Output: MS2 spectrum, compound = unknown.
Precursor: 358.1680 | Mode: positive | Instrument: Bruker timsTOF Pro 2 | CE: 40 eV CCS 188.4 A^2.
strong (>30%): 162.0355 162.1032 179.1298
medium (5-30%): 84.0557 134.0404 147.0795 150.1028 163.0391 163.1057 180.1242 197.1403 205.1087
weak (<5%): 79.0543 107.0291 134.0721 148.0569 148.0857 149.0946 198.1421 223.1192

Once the [M+H]+ adduct is accounted for, M = 358.1680 - 1.0073 = 357.1607 Da.
We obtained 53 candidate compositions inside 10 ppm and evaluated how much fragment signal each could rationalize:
C15H21F2N5O3 -1.5 ppm, 100%
C18H20FN5O2 +1.7 ppm, 100%
C16H25FN3O3P -2.9 ppm, 100%
C15H24FN5O2S -7.7 ppm, 100%
Tie-break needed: C18H20FN5O2 = C15H21F2N5O3 on fragment coverage. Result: C18H20FN5O2 (+1.7 ppm, RDBE 11).
Interpretation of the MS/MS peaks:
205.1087 C10H13N4O+, loss of C8H8FNO
162.0355 C9H5FNO+, loss of C9H16N4O
150.1028 C8H12N3+, loss of C10H9FN2O2
134.0404 C8H5FN+, loss of C10H16N4O2
84.0557 C3H6N3+, loss of C15H15FN2O2
79.0543 C6H7+, loss of C12H14FN5O2
Structural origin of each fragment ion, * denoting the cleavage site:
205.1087 *C(=O)NCC1CC(c2nncn2C)CC1*
162.0355 *C(=O)c1cc2c(F)cccc2[nH]1
150.1028 *C1CC(c2nncn2C)CC1*
134.0404 *c1cc2c(F)cccc2[nH]1
The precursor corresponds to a C18H20FN5O2 species with structure Cn1cnnc1C1CC(O)C(CNC(=O)c2cc3c(F)cccc3[nH]2)C1.
WARNING: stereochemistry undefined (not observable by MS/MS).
